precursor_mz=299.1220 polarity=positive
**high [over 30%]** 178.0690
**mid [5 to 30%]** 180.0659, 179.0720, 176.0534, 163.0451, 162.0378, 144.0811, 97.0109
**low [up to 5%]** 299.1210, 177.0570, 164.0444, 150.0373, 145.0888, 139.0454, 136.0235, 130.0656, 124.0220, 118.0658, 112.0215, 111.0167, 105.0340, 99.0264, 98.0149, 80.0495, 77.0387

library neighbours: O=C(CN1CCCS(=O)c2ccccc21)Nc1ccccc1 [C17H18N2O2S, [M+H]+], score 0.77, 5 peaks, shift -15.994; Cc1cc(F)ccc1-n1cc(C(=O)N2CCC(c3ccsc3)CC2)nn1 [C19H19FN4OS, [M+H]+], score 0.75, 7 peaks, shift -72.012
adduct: [M+H]+
candidate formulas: C9H20ClFN6S (+1.5 ppm), C17H18N2OS (+2.5 ppm), C13H24ClFO2S (-7.5 ppm), C9H15ClN10 (-7.5 ppm); 38 CHNOPSFCl formulas within 10 ppm
formula: C17H18N2OS
fragments: 178.0690 C10H12NS+; 176.0534 C10H10NS+; 163.0451 C9H9NS+
diagnostic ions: 105.0340 = benzoyl; 77.0387 = phenyl
rdbe: 10
smiles: O=C(NC(c1nc(C2CC2)cs1)C1CC1)c1ccccc1
instrument: Bruker timsTOF Pro 2
collision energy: 20/40/60 eV combined
ccs: 171.3
